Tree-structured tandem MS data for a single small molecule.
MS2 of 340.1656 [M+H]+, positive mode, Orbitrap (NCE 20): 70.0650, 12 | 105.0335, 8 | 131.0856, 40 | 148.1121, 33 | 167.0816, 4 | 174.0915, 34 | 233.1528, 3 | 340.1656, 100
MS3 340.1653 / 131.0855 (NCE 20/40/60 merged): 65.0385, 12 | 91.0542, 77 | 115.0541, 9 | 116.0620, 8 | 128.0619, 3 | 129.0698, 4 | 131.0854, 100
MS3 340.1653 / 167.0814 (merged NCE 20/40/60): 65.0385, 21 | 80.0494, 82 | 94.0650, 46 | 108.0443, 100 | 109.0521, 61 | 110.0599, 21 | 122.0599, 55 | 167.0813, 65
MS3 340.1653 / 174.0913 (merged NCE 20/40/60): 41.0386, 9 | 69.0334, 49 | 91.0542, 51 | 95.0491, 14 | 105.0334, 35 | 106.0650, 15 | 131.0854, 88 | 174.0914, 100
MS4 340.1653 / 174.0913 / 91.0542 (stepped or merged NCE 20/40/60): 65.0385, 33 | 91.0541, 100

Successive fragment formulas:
C19H22N3O3+, minus C9H11N3O3 gives C10H11+
C19H22N3O3+, minus C11H11NO gives C8H11N2O2+
C19H22N3O3+, minus C8H10N2O2 gives C11H12NO+, minus C4H5NO gives C7H7+
FORMULA: C19H21N3O3
SMILES: NC(=O)COc1ccc(NC(=O)N2CCCC2c2ccccc2)cc1
